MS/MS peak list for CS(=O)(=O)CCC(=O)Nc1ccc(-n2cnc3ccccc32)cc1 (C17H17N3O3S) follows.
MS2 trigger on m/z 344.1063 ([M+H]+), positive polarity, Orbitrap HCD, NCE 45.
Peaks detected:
{"mass": [209.0950, 210.1028, 211.0868, 221.1078, 222.1156, 236.0822, 264.1133, 344.1064],
 "ab": [0.494, 0.037, 0.111, 0.059, 0.070, 0.163, 1.000, 0.028],
 "assignment": ["", "C13H12N3+", "", "", "", "C14H10N3O+", "C16H14N3O+", "C17H18N3O3S+"]}
